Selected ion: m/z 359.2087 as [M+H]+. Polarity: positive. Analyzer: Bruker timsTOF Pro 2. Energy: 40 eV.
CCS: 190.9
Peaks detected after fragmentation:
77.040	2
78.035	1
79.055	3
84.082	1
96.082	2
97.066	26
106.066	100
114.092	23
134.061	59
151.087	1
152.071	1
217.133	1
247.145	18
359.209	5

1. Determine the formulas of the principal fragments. 247.145 C14H19N2O2+, 134.061 C8H8NO+, 114.092 C6H12NO+, 106.066 C7H8N+, 97.066 C6H9O+, 79.055 C6H7+
2. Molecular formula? C19H26N4O3
3. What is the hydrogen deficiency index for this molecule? 9
4. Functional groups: amide, pyridine
5. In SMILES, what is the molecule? C1COCCC1C(NC(=O)CCc1ccncc1)c1nc(C(C)C)no1
